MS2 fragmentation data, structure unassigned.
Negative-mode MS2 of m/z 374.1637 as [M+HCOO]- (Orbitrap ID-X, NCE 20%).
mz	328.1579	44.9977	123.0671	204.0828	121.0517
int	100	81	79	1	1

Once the [M+HCOO]- adduct is accounted for, M = 374.1637 - 44.9982 = 329.1655 Da.
16 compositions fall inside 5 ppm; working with C17H20FN5O (+0.9 ppm; RDBE 10).
Peak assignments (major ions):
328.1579 C17H19FN5O-, loss of formic acid from the adduct (CH2O2)
123.0671 C5H7N4-, loss of C13H14FNO3
ID: O=C(NCC1(Cc2ccc(F)cc2)CC1)N1CCn2ncnc2C1  FORMULA: C17H20FN5O
Remember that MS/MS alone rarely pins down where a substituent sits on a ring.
